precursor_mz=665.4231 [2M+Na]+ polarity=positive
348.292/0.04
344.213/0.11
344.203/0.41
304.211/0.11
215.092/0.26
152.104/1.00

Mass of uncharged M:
321.2165
Molecular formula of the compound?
C16H27N5O2
What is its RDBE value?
6
Q: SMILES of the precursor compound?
Cc1cc(CNC(=O)N2CCCC2C(C)(C)O)nc(N(C)C)n1
Instrument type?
Bruker timsTOF Pro 2
CE:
60 eV
Collision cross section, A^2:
250.9
